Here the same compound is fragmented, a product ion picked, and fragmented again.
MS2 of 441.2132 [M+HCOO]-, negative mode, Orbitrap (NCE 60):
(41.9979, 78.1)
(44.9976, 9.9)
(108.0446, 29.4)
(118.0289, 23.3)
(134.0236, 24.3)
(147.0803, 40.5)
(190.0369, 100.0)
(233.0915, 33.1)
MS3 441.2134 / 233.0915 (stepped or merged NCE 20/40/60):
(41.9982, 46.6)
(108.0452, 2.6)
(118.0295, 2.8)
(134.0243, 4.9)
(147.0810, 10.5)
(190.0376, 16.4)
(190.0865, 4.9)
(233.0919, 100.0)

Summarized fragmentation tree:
C23H29N4O5-, minus C11H16N2O2 gives C12H13N2O3-
Question: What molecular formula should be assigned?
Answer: C22H28N4O3
Question: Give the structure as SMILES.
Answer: CC(C)C(NC(=O)N1CCN(c2ccccc2)CC1)C(=O)Nc1ccc(O)cc1
